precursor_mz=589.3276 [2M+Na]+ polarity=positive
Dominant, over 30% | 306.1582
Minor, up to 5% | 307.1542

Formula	C17H21N3O
Rdbe	9
Instrument	Bruker timsTOF Pro 2
Collision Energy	60 eV
Ccs	246.0
